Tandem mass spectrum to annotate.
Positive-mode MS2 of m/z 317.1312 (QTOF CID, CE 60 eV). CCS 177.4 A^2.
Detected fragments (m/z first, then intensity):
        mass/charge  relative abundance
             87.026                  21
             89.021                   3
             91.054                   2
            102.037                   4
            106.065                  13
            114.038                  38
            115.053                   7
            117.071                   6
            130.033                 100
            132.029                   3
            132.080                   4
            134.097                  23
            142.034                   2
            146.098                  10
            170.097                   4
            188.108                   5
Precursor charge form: [M+H]+
Top-ranked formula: C17H20N2O2S
Give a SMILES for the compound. Cc1sc(=O)n(CCC(=O)Nc2ccc3c(c2)CCC3)c1C
